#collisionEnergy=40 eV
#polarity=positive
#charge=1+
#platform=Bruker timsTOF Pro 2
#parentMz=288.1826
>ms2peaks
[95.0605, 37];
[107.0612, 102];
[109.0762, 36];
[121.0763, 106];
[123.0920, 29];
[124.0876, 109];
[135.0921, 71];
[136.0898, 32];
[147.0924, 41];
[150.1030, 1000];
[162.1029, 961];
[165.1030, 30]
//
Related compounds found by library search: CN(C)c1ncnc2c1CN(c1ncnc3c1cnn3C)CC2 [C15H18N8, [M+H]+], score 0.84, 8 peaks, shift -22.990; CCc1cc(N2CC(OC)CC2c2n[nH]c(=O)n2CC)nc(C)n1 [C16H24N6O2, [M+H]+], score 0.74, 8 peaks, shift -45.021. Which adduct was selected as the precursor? [M+H]+. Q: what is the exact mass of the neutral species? 287.1746. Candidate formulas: C12H22FN5O2 (-1.5 ppm), C15H21N5O (+2.5 ppm), C15H29NS2 (+4.1 ppm), C10H21F4N5 (+7.0 ppm), C14H25NO5 (+7.1 ppm); 10 CHNOPSFCl formulas within 10 ppm. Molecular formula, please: C15H21N5O. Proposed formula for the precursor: C15H22N5O+. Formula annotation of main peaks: 162.1029 C9H12N3+, 150.1030 C8H12N3+, 124.0876 C6H10N3+, 121.0763 C7H9N2+, 107.0612 C6H7N2+. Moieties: pyrazole; pyrimidine. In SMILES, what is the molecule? Cc1cc(C)nc(NC2CCOC(c3ccnn3C)C2)n1.
